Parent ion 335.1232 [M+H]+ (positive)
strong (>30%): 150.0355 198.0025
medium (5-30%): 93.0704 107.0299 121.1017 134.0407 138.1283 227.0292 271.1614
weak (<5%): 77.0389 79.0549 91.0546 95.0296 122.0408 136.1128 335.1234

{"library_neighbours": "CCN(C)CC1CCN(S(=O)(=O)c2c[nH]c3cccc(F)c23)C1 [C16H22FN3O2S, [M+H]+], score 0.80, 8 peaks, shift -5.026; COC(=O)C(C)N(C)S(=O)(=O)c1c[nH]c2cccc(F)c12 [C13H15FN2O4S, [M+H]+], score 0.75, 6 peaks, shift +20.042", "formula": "C17H19FN2O2S", "diagnostic_ions": "77.0389 = phenyl", "smiles": "c1[nH]c2cccc(F)c2c1S(=O)(=O)N1CC2(CCC2)C1C1CC1", "instrument": "Bruker timsTOF Pro 2", "collision_energy": "stepped 20/40/60 eV", "ccs": "171.6"}
